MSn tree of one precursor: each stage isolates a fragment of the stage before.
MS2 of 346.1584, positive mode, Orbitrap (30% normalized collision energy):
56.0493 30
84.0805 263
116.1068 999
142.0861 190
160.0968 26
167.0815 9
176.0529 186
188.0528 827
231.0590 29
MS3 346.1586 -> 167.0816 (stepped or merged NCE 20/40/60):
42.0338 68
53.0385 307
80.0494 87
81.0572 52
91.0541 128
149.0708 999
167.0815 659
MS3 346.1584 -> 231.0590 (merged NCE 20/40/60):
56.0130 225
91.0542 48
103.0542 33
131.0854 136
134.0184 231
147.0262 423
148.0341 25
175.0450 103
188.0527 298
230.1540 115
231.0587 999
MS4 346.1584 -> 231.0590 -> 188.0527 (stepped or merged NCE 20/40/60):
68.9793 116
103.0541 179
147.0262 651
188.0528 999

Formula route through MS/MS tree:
C18H24N3O2S+ -(C6H13NO)-> C12H11N2OS+ -(CHNO)-> C11H10NS+
{"adduct": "[M+H]+", "formula": "C18H23N3O2S", "smiles": "COCC1CCN(C(=O)NCc2ccc(-c3csc(C)n3)cc2)C1"}
